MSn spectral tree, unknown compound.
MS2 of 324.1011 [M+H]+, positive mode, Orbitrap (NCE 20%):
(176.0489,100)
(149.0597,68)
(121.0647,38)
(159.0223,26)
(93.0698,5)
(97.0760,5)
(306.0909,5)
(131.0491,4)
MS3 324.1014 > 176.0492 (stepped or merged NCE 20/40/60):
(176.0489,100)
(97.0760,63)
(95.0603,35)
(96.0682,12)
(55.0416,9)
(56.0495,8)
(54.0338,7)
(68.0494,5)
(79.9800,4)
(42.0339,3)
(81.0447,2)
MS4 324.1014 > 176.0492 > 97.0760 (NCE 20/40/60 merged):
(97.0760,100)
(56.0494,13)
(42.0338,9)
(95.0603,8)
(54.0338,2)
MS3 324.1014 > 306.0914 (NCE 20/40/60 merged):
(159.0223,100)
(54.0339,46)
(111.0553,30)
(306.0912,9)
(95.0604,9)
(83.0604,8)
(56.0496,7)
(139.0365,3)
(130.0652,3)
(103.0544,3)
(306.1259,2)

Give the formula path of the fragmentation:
C14H18N3O4S+ -(H2O)-> C14H16N3O3S+
- State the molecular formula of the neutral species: C14H17N3O4S
- Structure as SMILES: Cc1cnn(C)c1S(=O)(=O)NCc1ccccc1CC(=O)O
